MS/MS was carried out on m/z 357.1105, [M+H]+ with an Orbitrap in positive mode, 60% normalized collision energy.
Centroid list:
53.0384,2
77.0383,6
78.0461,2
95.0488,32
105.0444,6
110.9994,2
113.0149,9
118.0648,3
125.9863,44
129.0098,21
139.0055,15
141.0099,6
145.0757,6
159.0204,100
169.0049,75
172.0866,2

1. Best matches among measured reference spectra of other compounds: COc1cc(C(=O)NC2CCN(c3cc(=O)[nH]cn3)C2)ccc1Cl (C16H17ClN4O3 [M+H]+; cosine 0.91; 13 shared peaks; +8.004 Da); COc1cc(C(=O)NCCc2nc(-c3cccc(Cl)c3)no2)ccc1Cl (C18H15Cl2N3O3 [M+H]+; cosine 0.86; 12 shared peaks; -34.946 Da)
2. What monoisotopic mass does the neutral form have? 356.1040
3. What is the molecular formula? C18H17ClN4O2
4. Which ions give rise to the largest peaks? 169.0049 C8H6ClO2+, 129.0098 C6H6ClO+, 113.0149 C6H6Cl+
5. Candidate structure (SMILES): COc1cc(Cl)cc(C(=O)NCCc2cnn(-c3ccccc3)n2)c1
